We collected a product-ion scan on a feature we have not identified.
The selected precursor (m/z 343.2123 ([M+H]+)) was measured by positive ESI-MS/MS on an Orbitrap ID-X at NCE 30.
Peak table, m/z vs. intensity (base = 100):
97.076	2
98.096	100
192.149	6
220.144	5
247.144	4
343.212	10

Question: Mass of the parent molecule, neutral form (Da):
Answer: 342.2056
Question: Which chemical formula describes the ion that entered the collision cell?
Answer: C19H27N4O2+
Question: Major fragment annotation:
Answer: 220.144 C12H18N3O+, 192.149 C11H18N3+, 98.096 C6H12N+
Question: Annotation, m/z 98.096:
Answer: C6H12N+
Question: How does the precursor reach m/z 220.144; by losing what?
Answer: C7H9NO
Question: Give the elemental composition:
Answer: C19H26N4O2
Question: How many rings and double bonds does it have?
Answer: 9
Question: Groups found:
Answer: methoxy, urea, benzene ring, piperidine, imidazole
Question: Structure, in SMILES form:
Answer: CCc1nccn1CC1CCN(C(=O)Nc2ccccc2OC)CC1
